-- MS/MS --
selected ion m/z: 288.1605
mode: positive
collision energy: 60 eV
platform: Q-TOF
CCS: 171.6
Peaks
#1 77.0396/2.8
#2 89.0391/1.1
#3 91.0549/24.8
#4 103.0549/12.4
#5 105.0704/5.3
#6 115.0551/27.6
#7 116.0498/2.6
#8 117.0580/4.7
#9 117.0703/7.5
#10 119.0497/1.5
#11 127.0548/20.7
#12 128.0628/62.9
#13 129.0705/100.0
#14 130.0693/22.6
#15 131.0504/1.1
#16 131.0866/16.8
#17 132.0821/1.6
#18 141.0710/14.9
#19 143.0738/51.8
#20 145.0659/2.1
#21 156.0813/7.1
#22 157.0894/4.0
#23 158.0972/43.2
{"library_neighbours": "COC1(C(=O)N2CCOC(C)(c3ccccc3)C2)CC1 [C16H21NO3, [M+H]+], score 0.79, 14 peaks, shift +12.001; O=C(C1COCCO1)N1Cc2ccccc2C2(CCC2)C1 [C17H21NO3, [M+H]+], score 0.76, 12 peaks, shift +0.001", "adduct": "[M+H]+", "formula": "C17H21NO3", "fragments": "158.0972 C11H12N+; 143.0738 C10H9N+; 131.0866 C10H11+; 129.0705 C10H9+; 128.0628 C10H8+; 127.0548 C10H7+; 115.0551 C9H7+; 91.0549 C7H7+", "smiles": "O=C(COCC1CC1)N1CCC2(C1)OCc1ccccc12"}
